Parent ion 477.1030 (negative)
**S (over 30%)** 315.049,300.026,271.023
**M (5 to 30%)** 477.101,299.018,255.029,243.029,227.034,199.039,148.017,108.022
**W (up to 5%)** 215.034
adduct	[M-H]-
candidate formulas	C23H23FO8S (+1.1 ppm), C22H22O12 (-1.8 ppm), C24H17ClF2N6O (-3.7 ppm); 221 CHNOPSFCl formulas within 5 ppm
formula	C22H22O12
fragments	315.049 C16H11O7-, 300.026 C15H8O7-, 271.023 C14H7O6-, 255.029 C14H7O5-, 148.017 C8H4O3-
class	Phenylpropanoids and polyketides > Flavonoids > Flavonoid glycosides
groups	phenol; alcohol; methoxy; glycoside; benzene ring
smiles	O(C)c1c(-c2ccc(O)c(OC3OC(CO)C(O)C(O)C3O)c2)oc2cc(O)cc(O)c2c1=O
instrument	Orbitrap ID-X, MSn scans merged into one pseudo-MS2
collision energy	NCE 20/30/40/60 merged
